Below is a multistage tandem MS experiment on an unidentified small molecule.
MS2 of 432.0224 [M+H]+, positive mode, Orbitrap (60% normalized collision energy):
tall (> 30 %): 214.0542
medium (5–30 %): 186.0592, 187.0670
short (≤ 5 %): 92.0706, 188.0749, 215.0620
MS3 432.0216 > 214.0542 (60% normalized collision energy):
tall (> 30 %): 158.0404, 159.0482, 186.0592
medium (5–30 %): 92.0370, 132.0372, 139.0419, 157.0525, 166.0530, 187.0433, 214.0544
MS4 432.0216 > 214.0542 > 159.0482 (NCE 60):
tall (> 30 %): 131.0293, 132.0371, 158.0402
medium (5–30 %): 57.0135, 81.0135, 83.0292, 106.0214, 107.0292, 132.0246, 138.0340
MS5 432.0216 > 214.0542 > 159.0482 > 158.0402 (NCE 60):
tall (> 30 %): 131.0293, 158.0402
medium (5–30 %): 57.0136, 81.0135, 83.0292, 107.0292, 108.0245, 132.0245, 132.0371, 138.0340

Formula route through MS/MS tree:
C15H16FIN3O3+ -(C3H9INO2)-> C12H7FN2O+ -(C2HNO)-> C10H6FN+ -(H)-> C10H5FN+
- Based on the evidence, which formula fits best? C15H15FIN3O3
- Compound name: Pimasertib
- What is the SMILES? O=C(NCC(O)CO)c1ccncc1Nc1ccc(I)cc1F
